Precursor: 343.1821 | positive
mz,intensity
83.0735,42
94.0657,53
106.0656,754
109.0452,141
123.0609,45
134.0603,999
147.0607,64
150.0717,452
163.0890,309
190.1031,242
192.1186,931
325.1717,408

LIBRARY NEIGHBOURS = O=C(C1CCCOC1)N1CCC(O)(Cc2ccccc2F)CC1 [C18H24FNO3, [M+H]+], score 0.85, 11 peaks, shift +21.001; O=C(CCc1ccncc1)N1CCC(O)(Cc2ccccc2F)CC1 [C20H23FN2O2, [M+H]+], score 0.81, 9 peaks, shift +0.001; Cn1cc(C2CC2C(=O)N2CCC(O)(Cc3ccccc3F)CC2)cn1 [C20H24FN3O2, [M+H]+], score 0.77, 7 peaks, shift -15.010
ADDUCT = [M+H]+
NEUTRAL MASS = 342.1744
CANDIDATE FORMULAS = C20H23FN2O2 (+1.4 ppm), C15H24ClFN6 (+3.9 ppm), C18H22F4N2 (+8.5 ppm); 46 CHNOPSFCl formulas within 10 ppm
FORMULA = C20H23FN2O2
FRAGMENTS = 325.1717 C20H22FN2O+; 192.1186 C12H15FN+; 150.0717 C9H9FN+; 134.0603 C8H8NO+; 106.0656 C7H8N+
DIAGNOSTIC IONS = 109.0452 = fluorobenzyl
SMILES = O=C(CCc1cccnc1)N1CCC(O)(Cc2ccccc2F)CC1
INSTRUMENT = Bruker timsTOF Pro 2
COLLISION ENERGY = 40 eV
CCS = 187.9
